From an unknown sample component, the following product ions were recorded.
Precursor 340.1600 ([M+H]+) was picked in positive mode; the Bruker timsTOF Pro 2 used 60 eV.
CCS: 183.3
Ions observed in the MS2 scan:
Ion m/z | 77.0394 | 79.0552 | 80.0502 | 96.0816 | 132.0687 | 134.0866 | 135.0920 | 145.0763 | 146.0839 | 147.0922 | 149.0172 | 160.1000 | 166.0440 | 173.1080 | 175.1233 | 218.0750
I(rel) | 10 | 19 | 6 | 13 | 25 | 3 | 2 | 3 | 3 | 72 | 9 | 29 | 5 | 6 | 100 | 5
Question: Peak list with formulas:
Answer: 175.1233 C11H15N2+; 160.1000 C10H12N2+; 149.0172 C7H5N2S+; 147.0922 C9H11N2+; 132.0687 C8H8N2+
Question: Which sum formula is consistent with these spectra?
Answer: C18H21N5S
Question: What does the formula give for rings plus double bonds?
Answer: 11
Question: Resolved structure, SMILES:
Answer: Cc1csc2ncnc(N3CCCC3c3nc4c([nH]3)CCCC4)c12
